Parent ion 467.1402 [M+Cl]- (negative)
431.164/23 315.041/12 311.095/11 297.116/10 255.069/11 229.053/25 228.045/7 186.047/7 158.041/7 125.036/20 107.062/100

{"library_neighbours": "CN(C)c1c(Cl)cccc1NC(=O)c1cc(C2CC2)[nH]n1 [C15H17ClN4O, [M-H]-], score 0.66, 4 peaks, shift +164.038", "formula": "C23H21FN6O2", "fragments": "431.164 C23H20FN6O2-; 311.095 C16H12FN4O2-; 297.116 C16H14FN4O-; 255.069 C13H8FN4O-; 229.053 C11H6FN4O-; 186.047 C10H5FN3-; 107.062 C6H7N2-", "neutral_losses": "ClH (hydrogen chloride) to 431.164", "smiles": "Cc1cccc(NC(=O)C2CCCN(c3ncnc4onc(-c5ccc(F)cc5)c34)C2)n1", "name": "1-[3-(4-fluorophenyl)-[1,2]oxazolo[5,4-d]pyrimidin-4-yl]-N-(6-methylpyridin-2-yl)piperidine-3-carboxamide", "instrument": "Orbitrap ID-X, MSn scans merged into one pseudo-MS2", "collision_energy": "merged NCE 15/20/40/60"}
